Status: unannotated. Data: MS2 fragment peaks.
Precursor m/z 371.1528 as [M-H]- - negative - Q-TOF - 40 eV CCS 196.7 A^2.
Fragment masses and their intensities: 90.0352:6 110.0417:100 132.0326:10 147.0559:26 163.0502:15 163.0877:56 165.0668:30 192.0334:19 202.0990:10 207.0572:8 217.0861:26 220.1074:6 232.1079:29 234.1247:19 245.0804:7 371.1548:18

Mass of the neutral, [M-H]- basis: 371.1528 + 1.0073 = 372.1601 Da
Of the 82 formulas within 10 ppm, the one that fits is C19H21FN4O3 (+0.8 ppm, RDBE 11).
Major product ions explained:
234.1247 C12H16N3O2-, loss of C7H4FNO
232.1079 C12H14N3O2-, loss of C7H6FNO
202.0990 C11H12N3O-, loss of C8H8FNO2
165.0668 C8H9N2O2-, loss of C11H11FN2O
163.0877 C9H11N2O-, loss of C10H9FN2O2
163.0502 C8H7N2O2-, loss of C11H13FN2O
147.0559 C8H7N2O-, loss of C11H13FN2O2
132.0326 C7H4N2O-, loss of C12H16FN2O2
110.0417 C6H5FN-, loss of C13H15N3O3
Putative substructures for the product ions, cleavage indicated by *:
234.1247 *CN(C)C(=O)c1ccc(N2CCOCC2)nc1
232.1079 *CN(C)C(=O)c1ccc(N2CCOCC2)nc1
163.0877 *c1ccc(N2CCOCC2)nc1
147.0559 *CN(C)C(=O)c1ccc(*)nc1
Confirmed: CN(CC(=O)Nc1cccc(F)c1)C(=O)c1ccc(N2CCOCC2)nc1 (C19H21FN4O3).
